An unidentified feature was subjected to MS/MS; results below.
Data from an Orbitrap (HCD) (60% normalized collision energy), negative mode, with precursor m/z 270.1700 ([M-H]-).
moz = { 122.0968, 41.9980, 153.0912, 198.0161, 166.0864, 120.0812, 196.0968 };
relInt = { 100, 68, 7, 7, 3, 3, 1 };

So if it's [M-H]-, the molecule itself is 270.1700 + 1.0073 = 271.1773 Da.
Even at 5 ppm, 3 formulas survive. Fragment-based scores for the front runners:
C15H26FNS +1.0 ppm, 55%
C7H22FN7O3 +1.7 ppm, 60%
C14H25NO4 -4.0 ppm, 96%
Fragment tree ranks C14H25NO4 first (-4.0 ppm, RDBE 3).
Sub-formulas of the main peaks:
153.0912 C9H13O2-, loss of C5H11NO2
122.0968 C8H12N-, loss of C6H12O4
41.9980 CNO-, loss of C13H24O3; cyanate
Likely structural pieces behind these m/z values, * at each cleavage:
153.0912 *C(CC1CCCCC1)C(=O)O
122.0968 *NC(*)CC1CCCCC1
Assigned: Boc-dl-cha-oh / C14H25NO4 / N(C(=O)OC(C)(C)C)C(CC1CCCCC1)C(=O)O
